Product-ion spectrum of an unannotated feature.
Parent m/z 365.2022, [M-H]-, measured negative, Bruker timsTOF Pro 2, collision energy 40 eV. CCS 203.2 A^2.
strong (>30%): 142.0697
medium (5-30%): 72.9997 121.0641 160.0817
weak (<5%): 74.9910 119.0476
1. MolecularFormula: C18H30N4O2S
2. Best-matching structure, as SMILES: CC(C)Cn1ncc(NC(=O)N2CCS(=O)C(C)(C)CC2)c1C1CC1
